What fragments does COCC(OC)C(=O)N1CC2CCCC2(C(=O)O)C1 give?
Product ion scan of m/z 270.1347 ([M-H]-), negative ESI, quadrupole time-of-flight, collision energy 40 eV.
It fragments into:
m/z=238.105, I=0.07 <C12H16NO4->
m/z=226.144, I=0.43 <C12H20NO3->
m/z=194.118, I=0.16 <C11H16NO2->
m/z=154.087, I=1.00 <C8H12NO2->
m/z=136.076, I=0.11 <C8H10NO->
m/z=132.066, I=0.27 <C5H10NO3->
m/z=77.040, I=0.07 <C6H5->
Collision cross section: 166.4
